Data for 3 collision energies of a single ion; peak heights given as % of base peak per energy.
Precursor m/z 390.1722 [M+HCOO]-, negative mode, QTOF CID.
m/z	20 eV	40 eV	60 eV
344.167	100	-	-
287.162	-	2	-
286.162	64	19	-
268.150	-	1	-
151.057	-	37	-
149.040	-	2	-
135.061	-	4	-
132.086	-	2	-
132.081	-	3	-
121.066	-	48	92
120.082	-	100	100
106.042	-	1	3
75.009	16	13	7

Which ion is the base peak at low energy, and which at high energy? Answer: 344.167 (C20H23FNO3-) and 120.082 (C8H10N-), respectively.
Question: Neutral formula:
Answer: C20H24FNO3
Question: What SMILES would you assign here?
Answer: Cc1cc(C)cc(OCC(=O)NCC(CO)Cc2ccc(F)cc2)c1
